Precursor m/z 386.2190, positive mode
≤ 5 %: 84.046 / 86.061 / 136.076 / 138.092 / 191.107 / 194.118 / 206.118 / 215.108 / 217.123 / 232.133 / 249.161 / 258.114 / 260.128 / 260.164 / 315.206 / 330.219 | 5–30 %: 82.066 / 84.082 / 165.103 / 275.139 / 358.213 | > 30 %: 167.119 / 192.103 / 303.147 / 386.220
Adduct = [M+H]+
Neutral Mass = 385.2114
Formula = C20H27N5O3
Name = 6,7-dimethoxy-2-[5-methyl-1-(piperidin-4-yl)-1H-1,2,3-triazole-4-carbonyl]-1,2,3,4-tetrahydroisoquinoline
Smiles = COc1cc2c(cc1OC)CN(C(=O)c1nnn(C3CCNCC3)c1C)CC2
Instrument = Bruker timsTOF Pro 2
Collision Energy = 20 eV
Ccs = 200.4
